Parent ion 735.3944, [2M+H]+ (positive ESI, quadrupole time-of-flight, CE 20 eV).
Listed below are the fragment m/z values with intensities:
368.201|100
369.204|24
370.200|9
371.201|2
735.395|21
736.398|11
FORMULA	C18H29N3O3S
PRECURSOR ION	C36H59N6O6S2+
